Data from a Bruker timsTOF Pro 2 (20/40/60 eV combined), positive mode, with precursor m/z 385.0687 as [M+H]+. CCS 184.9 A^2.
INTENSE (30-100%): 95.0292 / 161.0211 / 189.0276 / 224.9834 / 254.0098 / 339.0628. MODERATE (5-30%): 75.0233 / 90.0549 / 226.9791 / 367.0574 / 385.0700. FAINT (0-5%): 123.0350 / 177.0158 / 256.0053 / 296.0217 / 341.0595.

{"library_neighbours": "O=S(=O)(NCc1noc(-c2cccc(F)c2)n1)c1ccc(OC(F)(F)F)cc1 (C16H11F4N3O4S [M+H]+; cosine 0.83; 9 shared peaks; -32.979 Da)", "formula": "C13H15F3N2O6S", "fragments": "339.0628 C12H14F3N2O4S+, 161.0211 C7H4F3O+, 90.0549 C3H8NO2+", "smiles": "CC(NC(=O)CCNS(=O)(=O)c1ccc(OC(F)(F)F)cc1)C(=O)O", "name": "(2S)-2-{3-[4-(trifluoromethoxy)benzenesulfonamido]propanamido}propanoic acid"}
